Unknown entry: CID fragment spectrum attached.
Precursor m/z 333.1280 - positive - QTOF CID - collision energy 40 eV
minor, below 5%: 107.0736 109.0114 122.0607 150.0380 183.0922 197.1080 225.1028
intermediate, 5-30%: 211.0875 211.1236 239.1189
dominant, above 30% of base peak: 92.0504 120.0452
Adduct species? [M+H]+
What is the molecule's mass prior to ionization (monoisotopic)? 332.1195
Looking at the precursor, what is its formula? C17H21N2O3S+
Can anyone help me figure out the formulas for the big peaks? 239.1189 C15H15N2O+; 120.0452 C7H6NO+; 92.0504 C6H6N+
Write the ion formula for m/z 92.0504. C6H6N+
What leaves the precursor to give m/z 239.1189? C2H6O2S
Which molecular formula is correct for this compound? C17H20N2O3S
Detected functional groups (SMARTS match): amide, benzene ring, pyridine
Structure, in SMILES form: CCN(C(=O)c1cncc(C)c1)c1ccccc1S(=O)(=O)CC
